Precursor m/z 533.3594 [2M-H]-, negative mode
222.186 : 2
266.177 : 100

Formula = C15H25NO3
Fragments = 266.177 C15H24NO3-
Smiles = CCC1(C(=O)N2CCCC(CCC(=O)O)C2)CCC1
Instrument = Bruker timsTOF Pro 2
Collision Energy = 40 eV
Ccs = 232.2
